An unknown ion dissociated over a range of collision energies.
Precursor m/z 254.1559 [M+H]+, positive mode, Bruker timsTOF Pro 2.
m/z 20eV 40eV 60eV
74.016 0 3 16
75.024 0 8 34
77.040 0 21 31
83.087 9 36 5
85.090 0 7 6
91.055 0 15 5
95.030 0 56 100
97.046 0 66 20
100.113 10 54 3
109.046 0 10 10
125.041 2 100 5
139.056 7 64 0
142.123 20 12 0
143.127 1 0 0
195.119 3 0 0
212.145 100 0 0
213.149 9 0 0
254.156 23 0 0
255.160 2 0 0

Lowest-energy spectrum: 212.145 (C12H19FNO+) on top. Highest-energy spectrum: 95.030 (C6H4F+) on top.
FRAGMENTS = 212.145 C12H19FNO+, 142.123 C8H16NO+, 139.056 C8H8FO+, 125.041 C7H6FO+, 109.046 C7H6F+, 100.113 C6H14N+, 97.046 C6H6F+, 95.030 C6H4F+
FORMULA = C14H20FNO2
SMILES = CC(=O)NC(COc1ccccc1F)C(C)(C)C
NAME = N-[1-(2-fluorophenoxy)-3,3-dimethylbutan-2-yl]acetamide
